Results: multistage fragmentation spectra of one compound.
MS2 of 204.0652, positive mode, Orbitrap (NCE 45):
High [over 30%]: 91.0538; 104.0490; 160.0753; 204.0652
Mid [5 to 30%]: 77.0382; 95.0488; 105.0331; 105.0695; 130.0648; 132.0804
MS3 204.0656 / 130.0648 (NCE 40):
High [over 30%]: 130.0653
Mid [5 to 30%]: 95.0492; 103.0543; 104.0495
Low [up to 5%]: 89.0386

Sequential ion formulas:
C11H10NO3+, minus C2H2O3 gives C9H8N+
1. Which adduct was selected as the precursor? [M+H]+
2. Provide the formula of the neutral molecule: C11H9NO3
3. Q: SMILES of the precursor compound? Cc1nc(-c2ccccc2)oc1C(=O)O
